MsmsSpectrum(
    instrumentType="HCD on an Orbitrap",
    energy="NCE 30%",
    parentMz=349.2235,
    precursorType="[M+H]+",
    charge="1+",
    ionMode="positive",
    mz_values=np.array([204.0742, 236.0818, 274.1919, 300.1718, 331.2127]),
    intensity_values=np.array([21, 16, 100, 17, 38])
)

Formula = C18H28N4O3
Fragments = 331.2127 C18H27N4O2+; 300.1718 C17H22N3O2+; 274.1919 C16H24N3O+
Smiles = CNC(=O)NCC(=O)NCC1CCN(CC(O)c2ccccc2)CC1
